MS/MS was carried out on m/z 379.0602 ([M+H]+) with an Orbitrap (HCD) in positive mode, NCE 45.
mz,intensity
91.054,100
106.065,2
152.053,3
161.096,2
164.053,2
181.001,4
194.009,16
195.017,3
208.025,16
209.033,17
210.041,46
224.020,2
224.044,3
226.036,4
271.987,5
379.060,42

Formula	C17H18N2O2S3
Smiles	CC(C)c1csc(-c2csc(S(=O)(=O)NCc3ccccc3)c2)n1
Name	N-BENZYL-4-[4-(PROPAN-2-YL)-1,3-THIAZOL-2-YL]THIOPHENE-2-SULFONAMIDE
